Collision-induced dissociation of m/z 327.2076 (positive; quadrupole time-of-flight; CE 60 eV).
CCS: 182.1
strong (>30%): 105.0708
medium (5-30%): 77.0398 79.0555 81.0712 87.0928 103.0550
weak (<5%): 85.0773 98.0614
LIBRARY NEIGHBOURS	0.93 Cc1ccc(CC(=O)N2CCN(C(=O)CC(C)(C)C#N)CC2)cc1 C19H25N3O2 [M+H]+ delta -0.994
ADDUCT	[M+H]+
FORMULA	C20H26N2O2
FRAGMENTS	105.0708 C8H9+, 87.0928 C4H11N2+, 81.0712 C6H9+, 79.0555 C6H7+, 77.0398 C6H5+
DIAGNOSTIC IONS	77.0398 = phenyl
SMILES	Cc1ccc(CC(=O)N2CCN(C(=O)C3CC=CCC3)CC2)cc1
